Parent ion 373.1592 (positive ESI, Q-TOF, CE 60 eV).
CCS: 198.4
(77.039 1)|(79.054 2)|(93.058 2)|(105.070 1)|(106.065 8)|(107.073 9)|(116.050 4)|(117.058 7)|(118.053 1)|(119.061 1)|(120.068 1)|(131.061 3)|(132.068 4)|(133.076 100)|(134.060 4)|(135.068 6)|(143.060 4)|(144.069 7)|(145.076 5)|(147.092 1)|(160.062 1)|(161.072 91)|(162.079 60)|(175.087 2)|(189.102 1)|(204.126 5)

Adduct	[M+H]+
Neutral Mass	372.1508
Formula	C20H24N2O3S
Rdbe	10
Smiles	CCCN1C(=O)CCc2cc(NS(=O)(=O)c3ccc(C)c(C)c3)ccc21
